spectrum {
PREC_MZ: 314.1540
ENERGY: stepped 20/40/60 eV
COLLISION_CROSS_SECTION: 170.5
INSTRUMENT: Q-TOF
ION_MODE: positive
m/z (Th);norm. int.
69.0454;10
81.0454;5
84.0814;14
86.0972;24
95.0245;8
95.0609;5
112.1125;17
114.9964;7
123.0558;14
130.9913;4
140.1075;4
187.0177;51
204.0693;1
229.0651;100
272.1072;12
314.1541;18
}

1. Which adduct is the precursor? [M+H]+
2. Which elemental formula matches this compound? C14H23N3O3S
3. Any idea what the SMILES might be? CC(C)n1ccnc1S(=O)(=O)C(C)C(=O)N1CCCCC1
